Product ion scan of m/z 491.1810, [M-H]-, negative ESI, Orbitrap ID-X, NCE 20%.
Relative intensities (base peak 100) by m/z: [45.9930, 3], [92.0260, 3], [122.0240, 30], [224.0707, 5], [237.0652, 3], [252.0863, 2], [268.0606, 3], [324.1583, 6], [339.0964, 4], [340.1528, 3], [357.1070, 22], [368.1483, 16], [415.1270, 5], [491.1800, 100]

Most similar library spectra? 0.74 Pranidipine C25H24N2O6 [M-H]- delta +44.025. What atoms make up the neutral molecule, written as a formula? C27H28N2O7. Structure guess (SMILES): COCCOC(=O)C1=C(C)NC(C)=C(C(=O)OCC=Cc2ccccc2)C1c1cccc([N+](=O)[O-])c1. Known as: cilnidipine.
